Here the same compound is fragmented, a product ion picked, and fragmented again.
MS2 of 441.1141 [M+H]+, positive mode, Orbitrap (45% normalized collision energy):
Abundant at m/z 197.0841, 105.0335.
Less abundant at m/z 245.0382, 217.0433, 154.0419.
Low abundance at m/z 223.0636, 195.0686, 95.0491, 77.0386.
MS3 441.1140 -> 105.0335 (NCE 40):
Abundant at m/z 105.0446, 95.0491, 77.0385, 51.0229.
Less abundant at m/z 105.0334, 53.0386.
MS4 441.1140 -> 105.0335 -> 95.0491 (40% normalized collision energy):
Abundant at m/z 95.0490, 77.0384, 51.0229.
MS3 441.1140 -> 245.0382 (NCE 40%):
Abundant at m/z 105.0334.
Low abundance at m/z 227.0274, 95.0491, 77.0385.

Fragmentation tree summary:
C22H22ClN4O2S+ -(C15H17ClN4OS)-> C7H5O+
C22H22ClN4O2S+ -(C10H13ClN2)-> C12H9N2O2S+
{"formula": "C22H21ClN4O2S", "smiles": "O=C(Nc1nc(CC(=O)N2CCN(c3ccccc3Cl)CC2)cs1)c1ccccc1"}
